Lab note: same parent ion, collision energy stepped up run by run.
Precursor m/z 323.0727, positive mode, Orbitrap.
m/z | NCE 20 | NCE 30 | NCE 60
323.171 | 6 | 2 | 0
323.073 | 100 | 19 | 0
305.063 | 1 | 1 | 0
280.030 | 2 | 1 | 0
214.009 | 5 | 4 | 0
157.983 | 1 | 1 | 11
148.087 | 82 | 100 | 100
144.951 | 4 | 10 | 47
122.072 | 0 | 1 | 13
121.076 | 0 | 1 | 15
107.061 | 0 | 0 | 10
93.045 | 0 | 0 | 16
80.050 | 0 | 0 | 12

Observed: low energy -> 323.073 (C14H16ClN4OS+) base peak; high energy -> 148.087 (C8H10N3+) base peak.
- By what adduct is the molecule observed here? [M+H]+
- Molecular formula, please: C14H15ClN4OS
- SMILES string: Cc1ccc(N2CC(N(C)C(=O)c3ccc(Cl)s3)C2)nn1
- What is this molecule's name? 5-chloro-N-methyl-N-[1-(6-methylpyridazin-3-yl)azetidin-3-yl]thiophene-2-carboxamide
